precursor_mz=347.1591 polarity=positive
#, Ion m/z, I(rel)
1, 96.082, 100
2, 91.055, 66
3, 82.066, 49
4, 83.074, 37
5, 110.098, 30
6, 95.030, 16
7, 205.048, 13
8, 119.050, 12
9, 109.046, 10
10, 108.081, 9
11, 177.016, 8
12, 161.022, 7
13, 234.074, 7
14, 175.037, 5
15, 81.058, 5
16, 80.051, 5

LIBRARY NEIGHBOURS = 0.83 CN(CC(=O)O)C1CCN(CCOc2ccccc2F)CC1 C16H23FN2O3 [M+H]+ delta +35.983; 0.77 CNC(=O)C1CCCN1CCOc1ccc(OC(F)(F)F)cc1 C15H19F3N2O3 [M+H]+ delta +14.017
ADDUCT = [M+H]+
NEUTRAL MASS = 346.1504
FORMULA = C16H21F3N2O3
PRECURSOR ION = C16H22F3N2O3+
FRAGMENTS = 234.074 C10H11F3NO2+, 205.048 C9H8F3O2+, 177.016 C7H4F3O2+, 110.098 C7H12N+, 108.081 C7H10N+, 96.082 C6H10N+, 83.074 C5H9N+, 82.066 C5H8N+
SMILES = CC(=O)NC1CCN(CCOc2ccc(OC(F)(F)F)cc2)CC1
NAME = N-(1-{2-[4-(trifluoromethoxy)phenoxy]ethyl}piperidin-4-yl)acetamide
INSTRUMENT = Bruker timsTOF Pro 2
COLLISION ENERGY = 60 eV
